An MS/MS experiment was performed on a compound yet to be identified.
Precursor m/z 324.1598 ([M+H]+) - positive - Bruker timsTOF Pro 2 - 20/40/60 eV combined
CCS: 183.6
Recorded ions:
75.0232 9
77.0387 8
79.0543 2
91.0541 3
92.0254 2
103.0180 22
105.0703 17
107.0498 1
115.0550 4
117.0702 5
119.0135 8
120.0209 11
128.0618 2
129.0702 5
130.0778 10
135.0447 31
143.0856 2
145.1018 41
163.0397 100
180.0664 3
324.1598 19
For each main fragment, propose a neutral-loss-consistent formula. 163.0397 C9H7O3+, 145.1018 C11H13+, 135.0447 C8H7O2+
Determine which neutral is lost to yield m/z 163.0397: C11H15N
Proposed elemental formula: C20H21NO3
Rings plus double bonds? 11
Known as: methyl 4-{[cyclopropyl(4-methylphenyl)methyl]carbamoyl}benzoate
Candidate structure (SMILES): COC(=O)c1ccc(C(=O)NC(c2ccc(C)cc2)C2CC2)cc1
